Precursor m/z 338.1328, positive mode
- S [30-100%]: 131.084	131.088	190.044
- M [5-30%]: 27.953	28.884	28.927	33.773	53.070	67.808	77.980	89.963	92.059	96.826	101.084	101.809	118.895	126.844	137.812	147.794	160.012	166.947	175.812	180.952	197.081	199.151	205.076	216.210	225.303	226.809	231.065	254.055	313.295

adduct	[M+H]+
formula	C19H19N3OS
fragments	190.044 C9H8N3S+; 131.084 C10H11+
smiles	O=C(Cc1cccs1)Nc1ccnn1C1CCCc2ccccc21
instrument	Bruker timsTOF Pro 2
collision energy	20/40/60 eV combined
ccs	259.1
